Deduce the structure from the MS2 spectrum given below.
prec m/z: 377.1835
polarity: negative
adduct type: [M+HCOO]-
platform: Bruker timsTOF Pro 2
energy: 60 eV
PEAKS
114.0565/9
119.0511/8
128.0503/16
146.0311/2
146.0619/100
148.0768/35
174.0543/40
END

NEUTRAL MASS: 332.1848
PRECURSOR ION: C18H25N4O5-
FRAGMENTS: 174.0543 C10H8NO2-, 148.0768 C9H10NO-, 146.0619 C9H8NO-, 128.0503 C9H6N-, 119.0511 C8H7O-
FORMULA: C17H24N4O3
RDBE: 8
GROUPS: amide; lactam; urea; benzene ring; piperazine
SMILES: CNC(=O)c1cccc(CCNC(=O)N2CC(=O)N(C)C(C)C2)c1
NAME: 3,4-dimethyl-N-{2-[3-(methylcarbamoyl)phenyl]ethyl}-5-oxopiperazine-1-carboxamide
